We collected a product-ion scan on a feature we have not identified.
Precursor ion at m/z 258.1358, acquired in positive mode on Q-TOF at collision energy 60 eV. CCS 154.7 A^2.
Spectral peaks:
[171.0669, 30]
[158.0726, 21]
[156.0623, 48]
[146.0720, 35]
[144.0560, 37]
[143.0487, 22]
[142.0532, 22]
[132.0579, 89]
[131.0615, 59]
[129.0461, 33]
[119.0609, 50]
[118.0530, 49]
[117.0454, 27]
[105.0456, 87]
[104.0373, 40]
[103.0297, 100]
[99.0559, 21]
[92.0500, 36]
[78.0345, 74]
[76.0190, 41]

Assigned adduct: [M+H]+. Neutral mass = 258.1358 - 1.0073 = 257.1285 Da.
Formula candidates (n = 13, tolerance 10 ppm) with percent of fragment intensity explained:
C10H16FN5O2 -1.1 ppm, 61%
C11H20N3O2P -3.1 ppm, 58%
C13H15N5O +3.4 ppm, 95%
C10H19N5OS -9.8 ppm, 58%
C13H15N5O was retained as the molecular formula: +3.4 ppm, RDBE 9, best fragment agreement.
Interpretation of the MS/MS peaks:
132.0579 C7H6N3+, loss of C6H10N2O
131.0615 C8H7N2+, loss of C5H9N3O
119.0609 C7H7N2+, loss of C6H9N3O
118.0530 C7H6N2+, loss of C6H10N3O
105.0456 C6H5N2+, loss of C7H11N3O
103.0297 C6H3N2+, loss of C7H13N3O
78.0345 C5H4N+, loss of C8H12N4O
Bond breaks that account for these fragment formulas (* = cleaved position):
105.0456 *c1cnccc1C#N
103.0297 *c1cnccc1C#N
78.0345 *c1ccncc1*
This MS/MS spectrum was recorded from CN1CC2CN(c3cnccc3C#N)CCN2C1=O, which has the formula C13H15N5O.
